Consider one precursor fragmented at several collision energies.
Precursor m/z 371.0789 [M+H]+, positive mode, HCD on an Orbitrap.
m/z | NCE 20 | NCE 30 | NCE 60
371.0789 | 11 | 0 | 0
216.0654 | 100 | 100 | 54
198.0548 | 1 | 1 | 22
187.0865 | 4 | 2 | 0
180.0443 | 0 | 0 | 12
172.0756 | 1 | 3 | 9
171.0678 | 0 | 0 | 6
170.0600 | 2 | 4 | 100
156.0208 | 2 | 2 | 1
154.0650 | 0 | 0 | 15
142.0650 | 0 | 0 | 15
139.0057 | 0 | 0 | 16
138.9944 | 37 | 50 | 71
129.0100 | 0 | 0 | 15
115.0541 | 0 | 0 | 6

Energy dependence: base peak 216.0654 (C12H10NO3+) at low CE -> 170.0600 (C11H8NO+) at high CE.
Formula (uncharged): C19H15ClN2O4
Name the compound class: Benzoic acids and derivatives
Exam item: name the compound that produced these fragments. rebamipide
Suggested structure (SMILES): O=C(NC(Cc1cc(=O)[nH]c2ccccc12)C(=O)O)c1ccc(Cl)cc1
